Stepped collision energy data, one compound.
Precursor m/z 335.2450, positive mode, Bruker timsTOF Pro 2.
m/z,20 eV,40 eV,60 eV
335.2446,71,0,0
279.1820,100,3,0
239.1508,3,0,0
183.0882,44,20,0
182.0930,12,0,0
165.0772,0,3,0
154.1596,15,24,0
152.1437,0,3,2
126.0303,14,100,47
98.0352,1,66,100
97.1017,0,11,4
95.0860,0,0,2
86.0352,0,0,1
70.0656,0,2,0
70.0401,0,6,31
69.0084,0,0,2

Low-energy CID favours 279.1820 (C14H23N4O2+), whereas high-energy CID favours 98.0352 (C3H4N3O+).
Adduct: [M+H]+
Fragments: 279.1820 C14H23N4O2+; 183.0882 C7H11N4O2+; 182.0930 C8H12N3O2+; 154.1596 C10H20N+; 126.0303 C4H4N3O2+; 98.0352 C3H4N3O+; 97.1017 C7H13+; 70.0401 C2H4N3+
Formula: C18H30N4O2
Smiles: CC1CCC(N(C(=O)Cn2cnn(C(C)(C)C)c2=O)C2CC2)CC1
